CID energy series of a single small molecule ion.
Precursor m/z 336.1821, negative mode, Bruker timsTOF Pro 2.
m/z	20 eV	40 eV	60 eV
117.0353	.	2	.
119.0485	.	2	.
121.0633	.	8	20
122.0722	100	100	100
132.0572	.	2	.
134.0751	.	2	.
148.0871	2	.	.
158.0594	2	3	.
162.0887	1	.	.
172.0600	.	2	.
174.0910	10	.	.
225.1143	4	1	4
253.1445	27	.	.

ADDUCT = [M-H]-
FRAGMENTS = 253.1445 C15H17N4-; 174.0910 C11H12NO-; 122.0722 C6H8N3-
FORMULA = C19H23N5O
SMILES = C1c2nnc(C3CC3)n2CCN1C(C(=O)NC1CC1)c1ccccc1
